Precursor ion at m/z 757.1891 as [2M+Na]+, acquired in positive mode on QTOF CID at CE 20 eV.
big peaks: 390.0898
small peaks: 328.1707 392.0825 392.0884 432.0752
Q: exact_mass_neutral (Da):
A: 367.1002
Q: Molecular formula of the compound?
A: C16H18FN3O4S
